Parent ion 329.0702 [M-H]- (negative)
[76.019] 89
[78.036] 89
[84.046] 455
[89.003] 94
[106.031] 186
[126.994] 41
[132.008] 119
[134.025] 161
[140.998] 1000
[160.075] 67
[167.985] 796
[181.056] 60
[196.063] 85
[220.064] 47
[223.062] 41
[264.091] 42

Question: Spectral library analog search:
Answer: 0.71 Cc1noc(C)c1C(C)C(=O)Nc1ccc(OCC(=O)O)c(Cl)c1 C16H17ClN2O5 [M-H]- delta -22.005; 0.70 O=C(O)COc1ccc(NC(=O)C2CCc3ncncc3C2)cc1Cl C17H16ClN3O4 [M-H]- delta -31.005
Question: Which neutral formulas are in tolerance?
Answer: C17H15ClN2O3 (+1.1 ppm), C14H16ClFN2O4 (-2.4 ppm), C10H20ClFN4OS2 (+7.2 ppm); 84 CHNOPSFCl formulas within 10 ppm
Question: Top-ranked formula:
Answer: C17H15ClN2O3
Question: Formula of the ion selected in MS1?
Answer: C17H14ClN2O3-
Question: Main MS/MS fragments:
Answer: 167.985 C7H3ClNO2-; 140.998 C9HO2-; 84.046 C4H6NO-
Question: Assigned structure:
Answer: N(C(=O)c1cccc(N2CCCC2=O)c1)c1ccc(O)c(Cl)c1
Question: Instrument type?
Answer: Bruker timsTOF Pro 2
Question: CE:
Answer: 60 eV
Question: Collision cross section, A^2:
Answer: 171.8
